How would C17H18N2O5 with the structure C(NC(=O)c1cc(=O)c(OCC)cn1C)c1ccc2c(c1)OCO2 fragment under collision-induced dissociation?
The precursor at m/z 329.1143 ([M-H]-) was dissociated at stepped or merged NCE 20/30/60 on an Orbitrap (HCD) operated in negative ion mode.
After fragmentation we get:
faint	196.0605 176.0344 [C9H6NO3-] 148.0396 [C8H6NO2-] 78.0345 [C5H4N-]
moderate	329.1132 [C17H17N2O5-] 124.0398 [C6H6NO2-] 123.0321 [C6H5NO2-] 122.0243 [C6H4NO2-] 109.0166 106.0293 [C6H4NO-] 96.0451 [C5H6NO-] 94.0295 [C5H4NO-]
intense	152.0708 [C8H10NO2-]
